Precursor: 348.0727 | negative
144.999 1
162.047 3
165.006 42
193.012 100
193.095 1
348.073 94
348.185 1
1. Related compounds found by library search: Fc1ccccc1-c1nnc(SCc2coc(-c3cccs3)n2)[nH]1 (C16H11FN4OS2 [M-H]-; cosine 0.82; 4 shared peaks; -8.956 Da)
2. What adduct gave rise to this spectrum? [M-H]-
3. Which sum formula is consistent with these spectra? C18H12FN5S
4. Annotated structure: N#Cc1c(CSc2nnc(-c3ccccc3F)[nH]2)cn2ccccc12
5. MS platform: Bruker timsTOF Pro 2
6. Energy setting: 20/40/60 eV combined
7. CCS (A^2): 182.1
